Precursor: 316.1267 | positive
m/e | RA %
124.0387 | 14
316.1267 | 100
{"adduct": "[M+H]+", "formula": "C14H16F3N3O2", "precursor_ion": "C14H17F3N3O2+", "groups": "amide, alcohol, pyridine, trifluoromethyl", "smiles": "CC(C)CC1=NN(C(=O)c2ccncc2)C(O)(C(F)(F)F)C1", "instrument": "Orbitrap ID-X", "collision_energy": "20% (normalized)"}
